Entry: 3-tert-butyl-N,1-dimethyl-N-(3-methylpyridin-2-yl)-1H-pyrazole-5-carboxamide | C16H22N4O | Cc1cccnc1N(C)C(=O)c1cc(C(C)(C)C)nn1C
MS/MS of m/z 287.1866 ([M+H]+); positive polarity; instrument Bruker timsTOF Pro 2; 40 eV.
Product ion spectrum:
dominant [>30%]	92.0497 [C6H6N+] 109.0399 [C5H5N2O+] 122.0717 [C6H8N3+] 165.1027 [C9H13N2O+] 178.1344 [C10H16N3+]
intermediate [5-30%]	121.0764 [C7H9N2+] 122.0843 [C7H10N2+] 148.0872 [C8H10N3+] 149.0714 [C8H9N2O+] 203.1291 [C11H15N4+] 271.1557 [C15H19N4O+] 287.1869 [C16H23N4O+]
Collision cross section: 168.0
